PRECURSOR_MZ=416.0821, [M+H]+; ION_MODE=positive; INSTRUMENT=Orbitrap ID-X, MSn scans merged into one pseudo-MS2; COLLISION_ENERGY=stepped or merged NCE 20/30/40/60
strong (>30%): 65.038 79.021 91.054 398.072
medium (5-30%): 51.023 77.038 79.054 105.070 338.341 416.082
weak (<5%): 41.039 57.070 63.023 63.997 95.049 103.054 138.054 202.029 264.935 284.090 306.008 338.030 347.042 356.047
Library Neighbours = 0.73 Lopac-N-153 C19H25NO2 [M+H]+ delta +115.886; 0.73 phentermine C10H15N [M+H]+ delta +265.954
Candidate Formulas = C20H18ClN3O3S (-2.2 ppm), C24H9F4N3 (+3.8 ppm), C21H13F4N3S (-4.4 ppm); 117 CHNOPSFCl formulas within 5 ppm
Formula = C20H18ClN3O3S
Fragments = 398.072 C20H17ClN3O2S+, 138.054 C7H8NO2+, 95.049 C6H7O+, 91.054 C7H7+, 79.054 C6H7+, 77.038 C6H5+
Neutral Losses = H2O (water) to 398.072
Smiles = COc1ccc(NC(=O)c2nc(SCc3ccccc3)ncc2Cl)c(OC)c1
Name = 2-(benzylsulfanyl)-5-chloro-N-(2,4-dimethoxyphenyl)-4-pyrimidinecarboxamide
